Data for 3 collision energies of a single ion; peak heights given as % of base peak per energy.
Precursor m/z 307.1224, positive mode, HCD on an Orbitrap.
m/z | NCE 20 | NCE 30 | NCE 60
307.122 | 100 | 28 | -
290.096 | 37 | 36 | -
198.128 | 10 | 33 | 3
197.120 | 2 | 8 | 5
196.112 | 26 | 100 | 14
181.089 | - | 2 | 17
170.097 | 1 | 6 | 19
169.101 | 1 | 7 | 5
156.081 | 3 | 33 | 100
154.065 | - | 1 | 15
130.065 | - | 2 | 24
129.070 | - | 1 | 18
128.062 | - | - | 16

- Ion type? [M+H]+
- Annotate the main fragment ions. 290.096 C14H16N3O2S+, 129.070 C10H9+
- Predicted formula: C14H18N4O2S
- Which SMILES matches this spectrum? NS(=O)(=O)CCc1cn(-c2cccc3c2CCCC3)nn1
